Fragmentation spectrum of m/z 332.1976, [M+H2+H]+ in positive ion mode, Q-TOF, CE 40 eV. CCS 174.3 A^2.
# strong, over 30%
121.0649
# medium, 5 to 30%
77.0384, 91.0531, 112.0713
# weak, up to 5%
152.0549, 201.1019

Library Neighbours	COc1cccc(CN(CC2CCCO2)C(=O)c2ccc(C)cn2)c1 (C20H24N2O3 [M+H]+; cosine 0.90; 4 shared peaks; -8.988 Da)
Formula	C18H23N3O3
Smiles	COc1cccc(COCC(=O)N2CCCC(c3ccn[nH]3)C2)c1
